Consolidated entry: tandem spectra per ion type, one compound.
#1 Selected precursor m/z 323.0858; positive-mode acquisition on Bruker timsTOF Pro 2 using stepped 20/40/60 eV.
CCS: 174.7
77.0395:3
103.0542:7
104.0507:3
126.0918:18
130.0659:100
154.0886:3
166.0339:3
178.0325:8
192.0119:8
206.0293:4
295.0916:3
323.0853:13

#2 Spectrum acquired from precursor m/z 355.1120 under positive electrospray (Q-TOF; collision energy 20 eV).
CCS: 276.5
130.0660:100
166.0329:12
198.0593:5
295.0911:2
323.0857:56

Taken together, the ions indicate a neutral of 354.1047 from 323.0858 as [M+H-CH3OH]+; 354.1047 from 355.1120 as [M+H]+.
Formula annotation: C19H18N2O3S
Major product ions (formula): from the [M+H-CH3OH]+ precursor, 295.0916 C17H15N2OS+; 206.0293 C10H8NO2S+; 192.0119 C9H6NO2S+; 178.0325 C9H8NOS+; 130.0659 C9H8N+
Predicted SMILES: [nH]1cc(CC(=O)Nc2sc3c(c2C(=O)OC)CCC3)c2ccccc12
